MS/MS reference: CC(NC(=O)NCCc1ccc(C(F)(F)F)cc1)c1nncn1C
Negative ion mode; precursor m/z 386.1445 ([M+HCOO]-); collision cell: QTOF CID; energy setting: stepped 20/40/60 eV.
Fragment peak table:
159.042	107
168.089	999
180.089	81
340.139	417
386.145	27
CCS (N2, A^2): 187.0
